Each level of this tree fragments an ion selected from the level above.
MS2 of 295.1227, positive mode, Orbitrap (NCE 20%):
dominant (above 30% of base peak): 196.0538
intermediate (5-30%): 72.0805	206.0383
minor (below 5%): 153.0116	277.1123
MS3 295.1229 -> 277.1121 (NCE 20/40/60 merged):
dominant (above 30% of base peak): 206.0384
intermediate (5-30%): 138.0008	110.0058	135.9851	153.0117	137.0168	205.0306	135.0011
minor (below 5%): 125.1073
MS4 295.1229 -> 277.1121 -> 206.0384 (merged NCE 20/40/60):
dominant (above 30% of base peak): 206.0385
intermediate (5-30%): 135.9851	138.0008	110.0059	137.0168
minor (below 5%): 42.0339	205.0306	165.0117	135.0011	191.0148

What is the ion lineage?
C13H19N4O2S+ -(H2O)-> C13H17N4OS+ -(C4H9N)-> C9H8N3OS+
Q: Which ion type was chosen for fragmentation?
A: [M+H]+
Q: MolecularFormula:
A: C13H18N4O2S
Q: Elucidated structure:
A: CCCC(N)C(=O)N(C)Cc1nc(=O)c2sccc2[nH]1
